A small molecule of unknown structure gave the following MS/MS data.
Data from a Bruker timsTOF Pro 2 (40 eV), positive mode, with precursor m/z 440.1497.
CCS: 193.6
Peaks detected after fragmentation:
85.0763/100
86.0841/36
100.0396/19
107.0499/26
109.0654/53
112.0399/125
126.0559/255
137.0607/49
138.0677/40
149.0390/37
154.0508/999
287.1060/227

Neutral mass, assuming [M+H]+: 440.1497 - 1.0073 = 439.1424 Da.
219 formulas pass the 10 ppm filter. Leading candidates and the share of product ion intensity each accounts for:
C19H23ClFN5O4 +0.4 ppm, 100%
C20H21N7O3S -0.5 ppm, 100%
C19H25N3O7S +2.5 ppm, 100%
C19H25N3O7S and C20H21N7O3S tie on the fragments. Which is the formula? C19H25N3O7S (+2.5 ppm, RDBE 9).
Here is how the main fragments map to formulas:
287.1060 C12H19N2O4S+, loss of C7H7NO3
154.0508 C7H8NO3+, loss of C12H18N2O4S
126.0559 C6H8NO2+, loss of C13H18N2O5S
112.0399 C5H6NO2+, loss of C14H20N2O5S
85.0763 C4H9N2+, loss of C15H17NO7S
Substructure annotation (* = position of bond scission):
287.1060 *N1CCN(S(=O)(=O)c2cc(OC)ccc2OC)CC1
154.0508 *C(=O)CCN1C(=O)CCC1=O
126.0559 *CCN1C(=O)CCC1=O
112.0399 *CN1C(=O)CCC1=O
Hence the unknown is COc1ccc(OC)c(S(=O)(=O)N2CCN(C(=O)CCN3C(=O)CCC3=O)CC2)c1, corresponding to C19H25N3O7S.
